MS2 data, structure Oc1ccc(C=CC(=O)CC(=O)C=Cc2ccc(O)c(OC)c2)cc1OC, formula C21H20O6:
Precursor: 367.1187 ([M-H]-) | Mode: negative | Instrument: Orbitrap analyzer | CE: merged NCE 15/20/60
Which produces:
132.0213[39] <C8H4O2->
134.0368[999] <C8H6O2->
149.0607[761] <C9H9O2->
158.0368[205] <C10H6O2->
160.0160[94] <C9H4O3->
173.0606[382] <C11H9O2->
175.0398[69] <C10H7O3->
201.0186[55] <C11H5O4->
217.0501[758] <C12H9O4->
367.1172[271] <C21H19O6->
